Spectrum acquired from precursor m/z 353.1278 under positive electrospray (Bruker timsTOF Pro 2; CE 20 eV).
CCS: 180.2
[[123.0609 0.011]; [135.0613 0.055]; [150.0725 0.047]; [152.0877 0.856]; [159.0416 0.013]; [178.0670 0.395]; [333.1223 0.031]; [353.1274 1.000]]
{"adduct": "[M+H]+", "formula": "C18H16F4N2O", "fragments": "333.1223 C18H16F3N2O+; 178.0670 C10H9FNO+", "neutral_losses": "FH (hydrogen fluoride) to 333.1223", "smiles": "O=C(NCc1cccc(C(F)(F)F)c1)N1CCc2c(F)cccc2C1"}
